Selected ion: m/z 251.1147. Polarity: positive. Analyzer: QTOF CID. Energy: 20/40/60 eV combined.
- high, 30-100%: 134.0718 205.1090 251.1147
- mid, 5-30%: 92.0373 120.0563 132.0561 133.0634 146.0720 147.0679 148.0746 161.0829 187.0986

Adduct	[M+H]+
Neutral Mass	250.1066
Candidate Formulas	C9H19N2O4P (-3.3 ppm), C11H14N4O3 (+3.3 ppm), C9H11FN8 (-6.6 ppm), C11H14F4N2 (-7.5 ppm); 11 CHNOPSFCl formulas within 10 ppm
Formula	C11H14N4O3
Smiles	Cc1cc2c(NCC(C)(O)C(=O)O)nccn2n1
